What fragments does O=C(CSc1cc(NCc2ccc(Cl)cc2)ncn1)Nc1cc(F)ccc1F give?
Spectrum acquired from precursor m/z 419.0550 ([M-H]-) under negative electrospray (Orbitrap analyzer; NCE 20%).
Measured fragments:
184.987 (16), 264.037 (5, C12H11ClN3S-), 290.016 (100, C13H9ClN3OS-), 345.073 (12), 399.050 (7, C19H13ClFN4OS-), 419.056 (8, C19H14ClF2N4OS-)
